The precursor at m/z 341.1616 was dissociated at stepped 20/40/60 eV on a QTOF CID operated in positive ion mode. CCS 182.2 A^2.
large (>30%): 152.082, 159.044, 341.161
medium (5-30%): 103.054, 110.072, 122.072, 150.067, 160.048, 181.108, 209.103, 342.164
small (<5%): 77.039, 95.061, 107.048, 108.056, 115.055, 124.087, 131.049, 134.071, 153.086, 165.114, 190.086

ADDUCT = [M+H]+
NEUTRAL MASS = 340.1535
FORMULA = C18H20N4O3
DIAGNOSTIC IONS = 77.039 = phenyl
SMILES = Cc1c(C(=O)N(C)CC2OCCC2c2ncn[nH]2)oc2ccccc12
